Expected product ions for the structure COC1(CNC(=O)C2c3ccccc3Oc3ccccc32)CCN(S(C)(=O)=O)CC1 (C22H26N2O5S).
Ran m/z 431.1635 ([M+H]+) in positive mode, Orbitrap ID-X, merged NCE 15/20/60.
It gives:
[94.0648,52][C6H8N+] [96.0804,71][C6H10N+] [174.0582,128][C7H12NO2S+] [181.0647,999][C13H9O+] [292.1332,45][C19H18NO2+] [399.1367,515][C21H23N2O4S+]
